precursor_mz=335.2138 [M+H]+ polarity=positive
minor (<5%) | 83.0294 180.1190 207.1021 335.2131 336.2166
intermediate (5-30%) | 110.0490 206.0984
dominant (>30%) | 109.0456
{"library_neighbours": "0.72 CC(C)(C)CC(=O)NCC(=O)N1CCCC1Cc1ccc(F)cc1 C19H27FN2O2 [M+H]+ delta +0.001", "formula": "C19H27FN2O2", "fragments": "206.0984 C12H13FNO+; 180.1190 C11H15FN+; 109.0456 C7H6F+", "smiles": "C(C)(NC(=O)N(Cc1ccccc1F)C1CCC1)C1CCOCC1", "instrument": "Bruker timsTOF Pro 2", "collision_energy": "stepped 20/40/60 eV", "ccs": "175.7"}
